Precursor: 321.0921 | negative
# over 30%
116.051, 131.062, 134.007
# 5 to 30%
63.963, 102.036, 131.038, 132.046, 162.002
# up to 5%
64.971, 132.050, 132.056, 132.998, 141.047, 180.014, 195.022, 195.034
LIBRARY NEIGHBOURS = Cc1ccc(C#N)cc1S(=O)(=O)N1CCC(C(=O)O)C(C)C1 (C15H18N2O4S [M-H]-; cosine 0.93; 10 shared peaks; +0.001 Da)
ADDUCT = [M-H]-
FORMULA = C15H18N2O4S
FRAGMENTS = 162.002 C8H4NOS-, 134.007 C7H4NS-, 116.051 C8H6N-
RDBE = 8
GROUPS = carboxylic acid; nitrile; sulfonamide; benzene ring; pyrrolidine
NAME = 3-[1-(5-cyano-2-methylbenzenesulfonyl)pyrrolidin-2-yl]propanoic acid
SMILES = Cc1ccc(C#N)cc1S(=O)(=O)N1CCCC1CCC(=O)O
INSTRUMENT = Bruker timsTOF Pro 2
COLLISION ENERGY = 60 eV
CCS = 174.4
